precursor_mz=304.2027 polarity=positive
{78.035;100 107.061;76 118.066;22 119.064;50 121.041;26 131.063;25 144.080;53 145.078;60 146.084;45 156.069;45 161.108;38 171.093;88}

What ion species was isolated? [M+H]+
Formula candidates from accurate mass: C17H25N3O2 (+2.5 ppm), C15H30NO3P (-3.0 ppm), C16H30ClNO2 (-3.6 ppm), C12H26ClN7 (+5.3 ppm), C14H29N3O2S (-8.7 ppm); 10 CHNOPSFCl formulas within 10 ppm
What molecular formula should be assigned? C17H25N3O2
Fragmentation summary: 171.093 C11H11N2+, 145.078 C9H9N2+, 144.080 C10H10N+, 107.061 C6H7N2+, 78.035 C5H4N+
Deduced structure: CC1CN(c2ccccn2)CC1C(=O)N(C)CC1CC(O)C1
Give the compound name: (3S,4S)-N-[(3-hydroxycyclobutyl)methyl]-N,4-dimethyl-1-(pyridin-2-yl)pyrrolidine-3-carboxamide
Instrument: Bruker timsTOF Pro 2
Which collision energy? 60 eV
Collision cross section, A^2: 172.1
